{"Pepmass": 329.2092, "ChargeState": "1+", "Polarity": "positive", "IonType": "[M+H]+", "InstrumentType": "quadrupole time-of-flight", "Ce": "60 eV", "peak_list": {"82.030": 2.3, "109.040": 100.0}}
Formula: C17H24N6O
Smiles: Cn1cc(C(=O)N2CCCC(c3nnc4n3CCCCC4)C2)cn1
